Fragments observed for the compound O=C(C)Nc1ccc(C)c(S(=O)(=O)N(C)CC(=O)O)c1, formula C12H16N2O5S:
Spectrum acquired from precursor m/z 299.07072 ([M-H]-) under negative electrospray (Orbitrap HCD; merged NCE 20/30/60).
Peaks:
>30% at m/z 148.07647 [C9H10NO-] / 212.03842 [C9H10NO3S-] / 299.07020 [C12H15N2O5S-].
5-30% at m/z 64.96979 [HO2S-] / 106.06576 [C7H8N-].
<5% at m/z 41.99807 [CNO-] / 58.02936 [C2H4NO-] / 63.96199 [O2S-].
